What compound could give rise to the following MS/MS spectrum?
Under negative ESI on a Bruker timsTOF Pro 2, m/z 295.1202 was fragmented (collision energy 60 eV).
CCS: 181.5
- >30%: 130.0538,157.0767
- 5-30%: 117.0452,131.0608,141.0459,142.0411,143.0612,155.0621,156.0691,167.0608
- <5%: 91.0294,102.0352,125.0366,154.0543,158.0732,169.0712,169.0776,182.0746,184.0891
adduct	[M-H]-
neutral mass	296.1273
precursor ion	C16H15N4O2-
fragments	157.0767 C10H9N2-, 156.0691 C10H8N2-, 130.0538 C8H6N2-
formula	C16H16N4O2
rdbe	11
groups	amide, benzene ring, pyrrolidine, imidazole
smiles	Cc1cc(C(=O)N2CCCC2c2nc3ccccc3[nH]2)on1
name	2-[1-(3-methyl-1,2-oxazole-5-carbonyl)pyrrolidin-2-yl]-1H-1,3-benzodiazole
